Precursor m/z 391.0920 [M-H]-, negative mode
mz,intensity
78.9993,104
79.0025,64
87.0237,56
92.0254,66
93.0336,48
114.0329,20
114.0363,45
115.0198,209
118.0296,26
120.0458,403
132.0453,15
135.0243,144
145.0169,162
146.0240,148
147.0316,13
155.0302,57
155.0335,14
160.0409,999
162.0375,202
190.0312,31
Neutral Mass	392.0984
Formula	C19H15F3N2O4
Fragments	160.0409 C9H6NO2-, 145.0169 C8H3NO2-, 120.0458 C7H6NO-
Smiles	CN1C(=O)c2ccc(C(=O)NCc3cccc(OCC(F)(F)F)c3)cc2C1=O
Name	2-methyl-1,3-dioxo-N-{[3-(2,2,2-trifluoroethoxy)phenyl]methyl}-2,3-dihydro-1H-isoindole-5-carboxamide
Instrument	Bruker timsTOF Pro 2
Collision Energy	60 eV
Ccs	193.2
